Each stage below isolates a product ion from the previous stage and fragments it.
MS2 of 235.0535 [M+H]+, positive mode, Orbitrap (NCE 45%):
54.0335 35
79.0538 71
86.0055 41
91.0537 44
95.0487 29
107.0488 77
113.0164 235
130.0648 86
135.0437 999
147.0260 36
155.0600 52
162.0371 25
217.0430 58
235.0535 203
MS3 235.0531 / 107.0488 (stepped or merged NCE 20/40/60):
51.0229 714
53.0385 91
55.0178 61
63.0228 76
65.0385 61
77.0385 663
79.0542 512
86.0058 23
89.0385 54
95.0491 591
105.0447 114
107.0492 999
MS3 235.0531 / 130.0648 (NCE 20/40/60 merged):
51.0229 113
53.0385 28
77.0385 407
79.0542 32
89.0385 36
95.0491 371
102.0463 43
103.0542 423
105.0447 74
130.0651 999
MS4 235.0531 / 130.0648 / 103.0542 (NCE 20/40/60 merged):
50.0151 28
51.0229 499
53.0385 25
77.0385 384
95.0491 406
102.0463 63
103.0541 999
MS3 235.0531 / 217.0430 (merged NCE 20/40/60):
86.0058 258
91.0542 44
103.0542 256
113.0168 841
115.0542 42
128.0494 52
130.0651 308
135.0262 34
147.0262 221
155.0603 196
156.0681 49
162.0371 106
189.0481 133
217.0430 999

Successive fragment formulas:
C11H11N2O2S+, minus C4H4N2OS gives C7H7O+
C11H11N2O2S+, minus H2O gives C11H9N2OS+
Q: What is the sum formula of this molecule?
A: C11H10N2O2S
Q: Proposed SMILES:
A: Nc1ncc(Cc2cccc(C(=O)O)c2)s1
